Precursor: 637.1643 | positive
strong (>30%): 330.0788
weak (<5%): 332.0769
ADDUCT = [2M+Na]+
NEUTRAL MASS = 307.0878
FORMULA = C15H17NO4S
RDBE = 8
INSTRUMENT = Bruker timsTOF Pro 2
COLLISION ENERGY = 20/40/60 eV combined
CCS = 240.7
